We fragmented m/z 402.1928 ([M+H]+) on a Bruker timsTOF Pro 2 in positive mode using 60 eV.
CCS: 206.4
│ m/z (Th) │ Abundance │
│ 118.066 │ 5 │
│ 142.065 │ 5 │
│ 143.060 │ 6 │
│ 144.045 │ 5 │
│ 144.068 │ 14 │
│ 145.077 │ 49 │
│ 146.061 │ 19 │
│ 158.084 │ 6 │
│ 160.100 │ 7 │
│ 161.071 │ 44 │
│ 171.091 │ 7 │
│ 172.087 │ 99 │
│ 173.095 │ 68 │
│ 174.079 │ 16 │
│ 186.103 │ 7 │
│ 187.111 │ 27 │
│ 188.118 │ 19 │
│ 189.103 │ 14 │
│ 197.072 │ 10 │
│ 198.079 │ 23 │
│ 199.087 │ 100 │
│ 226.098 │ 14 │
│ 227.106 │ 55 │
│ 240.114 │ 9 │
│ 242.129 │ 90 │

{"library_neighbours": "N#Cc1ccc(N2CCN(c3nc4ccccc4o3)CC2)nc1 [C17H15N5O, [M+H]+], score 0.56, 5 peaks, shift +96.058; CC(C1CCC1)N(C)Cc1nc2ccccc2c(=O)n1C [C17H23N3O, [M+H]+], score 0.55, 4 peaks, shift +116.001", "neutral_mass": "401.1852", "candidate_formulas": "C23H23N5O2 (+0.9 ppm), C14H32ClN5O4S (-2.1 ppm), C17H25F2N5O4 (-4.8 ppm); 82 CHNOPSFCl formulas within 10 ppm", "formula": "C23H23N5O2", "fragments": "242.129 C14H16N3O+, 199.087 C12H11N2O+, 172.087 C10H10N3+, 161.071 C9H9N2O+, 145.077 C9H9N2+", "smiles": "Cc1cccc2c(=O)n(CCC(=O)Nc3ccc4nc(N(C)C)ccc4c3)cnc12"}
